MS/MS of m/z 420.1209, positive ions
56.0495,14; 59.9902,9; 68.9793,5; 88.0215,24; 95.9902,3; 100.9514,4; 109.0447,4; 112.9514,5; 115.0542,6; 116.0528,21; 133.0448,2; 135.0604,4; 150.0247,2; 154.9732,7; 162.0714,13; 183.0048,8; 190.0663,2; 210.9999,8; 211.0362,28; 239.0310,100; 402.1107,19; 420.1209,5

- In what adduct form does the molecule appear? [M+H]+
- Which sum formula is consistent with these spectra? C20H22FN3O2S2
- Annotated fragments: 402.1107 C20H21FN3OS2+; 239.0310 C10H11N2OS2+; 211.0362 C9H11N2S2+
- What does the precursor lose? H2O (water) to 402.1107
- Which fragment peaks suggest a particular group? 109.0447 = fluorobenzyl
- Molecular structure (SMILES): C(C)N(CC)c1nc2sc(C(=O)N3CCC(O)(c4ccc(F)cc4)C3)cc2s1
- Instrument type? Orbitrap ID-X, MSn scans merged into one pseudo-MS2
- Collision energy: stepped or merged NCE 15/20/30/40/60
